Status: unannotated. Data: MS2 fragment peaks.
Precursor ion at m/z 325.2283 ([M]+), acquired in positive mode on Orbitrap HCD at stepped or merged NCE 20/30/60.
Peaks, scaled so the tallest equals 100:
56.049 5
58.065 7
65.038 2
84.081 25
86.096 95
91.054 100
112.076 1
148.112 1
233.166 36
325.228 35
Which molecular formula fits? C21H29N2O+
Name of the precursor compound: Denatonium
Structure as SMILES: CC[N+](CC)(CC(=O)Nc1c(C)cccc1C)Cc1ccccc1
